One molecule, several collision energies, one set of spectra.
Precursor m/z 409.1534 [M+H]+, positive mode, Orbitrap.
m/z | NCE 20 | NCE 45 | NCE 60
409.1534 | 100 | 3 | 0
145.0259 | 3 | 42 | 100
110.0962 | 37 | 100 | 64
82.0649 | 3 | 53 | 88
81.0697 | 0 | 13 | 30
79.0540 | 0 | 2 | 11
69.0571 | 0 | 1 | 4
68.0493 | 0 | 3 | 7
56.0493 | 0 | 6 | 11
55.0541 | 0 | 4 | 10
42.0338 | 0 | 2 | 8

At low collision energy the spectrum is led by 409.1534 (C21H21F4N2O2+); at high energy, 145.0259 (C7H4F3+) takes over.
1. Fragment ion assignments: 145.0259 C7H4F3+; 110.0962 C7H12N+; 82.0649 C5H8N+; 81.0697 C6H9+; 79.0540 C6H7+; 56.0493 C3H6N+; 55.0541 C4H7+
2. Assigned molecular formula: C21H20F4N2O2
3. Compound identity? Tarafenacin
4. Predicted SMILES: O=C(OC1CN2CCC1CC2)N(Cc1cc(F)c(F)c(F)c1)c1cccc(F)c1
